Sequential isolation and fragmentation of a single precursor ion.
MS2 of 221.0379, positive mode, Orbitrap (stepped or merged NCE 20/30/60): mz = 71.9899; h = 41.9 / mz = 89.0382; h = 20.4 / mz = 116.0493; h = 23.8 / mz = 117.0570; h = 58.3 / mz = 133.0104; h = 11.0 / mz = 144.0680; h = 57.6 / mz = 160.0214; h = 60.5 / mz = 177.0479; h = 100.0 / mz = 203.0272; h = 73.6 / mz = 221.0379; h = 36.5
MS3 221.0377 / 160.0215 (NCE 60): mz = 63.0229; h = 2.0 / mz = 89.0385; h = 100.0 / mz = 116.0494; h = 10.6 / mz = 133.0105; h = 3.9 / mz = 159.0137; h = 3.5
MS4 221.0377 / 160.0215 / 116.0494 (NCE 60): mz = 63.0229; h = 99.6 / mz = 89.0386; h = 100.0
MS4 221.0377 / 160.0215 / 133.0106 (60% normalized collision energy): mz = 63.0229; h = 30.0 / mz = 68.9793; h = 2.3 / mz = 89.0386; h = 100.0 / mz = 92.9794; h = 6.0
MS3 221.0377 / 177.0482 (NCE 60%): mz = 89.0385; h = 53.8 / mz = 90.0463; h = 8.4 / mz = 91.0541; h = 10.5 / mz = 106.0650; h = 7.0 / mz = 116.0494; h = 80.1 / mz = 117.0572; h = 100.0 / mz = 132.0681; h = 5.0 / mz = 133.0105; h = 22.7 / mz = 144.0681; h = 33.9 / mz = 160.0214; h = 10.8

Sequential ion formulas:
C10H9N2O2S+, minus CH3NO2 gives C9H6NS+, minus CS gives C8H6N+
C10H9N2O2S+, minus CH3NO2 gives C9H6NS+, minus CHN gives C8H5S+
C10H9N2O2S+, minus CO2 gives C9H9N2S+
State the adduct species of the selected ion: [M+H]+. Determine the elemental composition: C10H8N2O2S. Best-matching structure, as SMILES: Nc1c(-c2ccccc2)nsc1C(=O)O.
